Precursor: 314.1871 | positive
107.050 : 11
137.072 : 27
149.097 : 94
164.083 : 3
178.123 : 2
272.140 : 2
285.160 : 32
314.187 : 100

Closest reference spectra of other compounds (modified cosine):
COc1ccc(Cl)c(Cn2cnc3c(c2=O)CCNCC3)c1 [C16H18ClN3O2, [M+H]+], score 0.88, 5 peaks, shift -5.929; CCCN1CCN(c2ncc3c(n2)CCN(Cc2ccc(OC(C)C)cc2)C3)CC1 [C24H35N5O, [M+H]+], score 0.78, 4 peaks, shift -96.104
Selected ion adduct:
[M+H]+
Formula:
C18H23N3O2
Total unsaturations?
9
Predicted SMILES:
CC(C)Oc1cccc(Cn2cnc3c(c2=O)CCNCC3)c1
Best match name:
3-{[3-(propan-2-yloxy)phenyl]methyl}-3H,4H,5H,6H,7H,8H,9H-pyrimido[4,5-d]azepin-4-one
Instrument:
Bruker timsTOF Pro 2
Which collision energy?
20 eV
CCS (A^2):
190.4
